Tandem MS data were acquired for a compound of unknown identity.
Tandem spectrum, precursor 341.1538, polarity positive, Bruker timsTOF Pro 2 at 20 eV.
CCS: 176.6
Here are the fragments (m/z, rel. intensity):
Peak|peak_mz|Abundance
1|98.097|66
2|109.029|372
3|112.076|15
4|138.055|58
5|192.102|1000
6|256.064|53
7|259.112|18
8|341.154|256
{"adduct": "[M+H]+", "formula": "C16H24N2O4S", "smiles": "C1CN(C(=O)c2occc2C)CCC1S(=O)(=O)N1CCCCC1"}
